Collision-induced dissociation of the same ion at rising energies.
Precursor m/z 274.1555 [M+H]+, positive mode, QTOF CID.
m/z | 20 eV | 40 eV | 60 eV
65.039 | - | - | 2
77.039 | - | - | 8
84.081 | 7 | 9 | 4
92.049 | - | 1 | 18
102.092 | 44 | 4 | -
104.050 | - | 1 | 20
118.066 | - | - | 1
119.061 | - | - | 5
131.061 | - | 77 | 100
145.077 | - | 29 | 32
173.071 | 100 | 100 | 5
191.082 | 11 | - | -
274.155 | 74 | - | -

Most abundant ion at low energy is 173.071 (C10H9N2O+); at high energy it is 131.061 (C8H7N2+).
What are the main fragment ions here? 173.071 C10H9N2O+; 145.077 C9H9N2+; 131.061 C8H7N2+; 104.050 C7H6N+; 102.092 C5H12NO+; 92.049 C6H6N+
What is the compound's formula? C15H19N3O2
Structure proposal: O=C(CCc1nc2ccccc2[nH]1)N1CCCC(O)C1
